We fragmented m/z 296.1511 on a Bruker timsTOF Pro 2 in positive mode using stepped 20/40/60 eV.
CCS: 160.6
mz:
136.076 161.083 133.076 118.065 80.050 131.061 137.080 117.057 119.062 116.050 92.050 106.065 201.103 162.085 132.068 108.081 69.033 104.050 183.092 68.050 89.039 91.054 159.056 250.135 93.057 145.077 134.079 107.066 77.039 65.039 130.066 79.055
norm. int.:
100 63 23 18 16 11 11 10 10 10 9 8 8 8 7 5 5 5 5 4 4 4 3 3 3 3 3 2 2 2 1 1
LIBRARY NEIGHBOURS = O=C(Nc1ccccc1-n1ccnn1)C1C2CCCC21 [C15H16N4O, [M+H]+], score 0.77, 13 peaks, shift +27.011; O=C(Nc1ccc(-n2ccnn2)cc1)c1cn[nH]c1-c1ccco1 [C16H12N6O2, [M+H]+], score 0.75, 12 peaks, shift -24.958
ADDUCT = [M+H]+
FORMULA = C16H17N5O
RDBE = 11
GROUPS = amide, benzene ring
SMILES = O=C(CCCn1cccc1)Nc1ccccc1-n1ccnn1
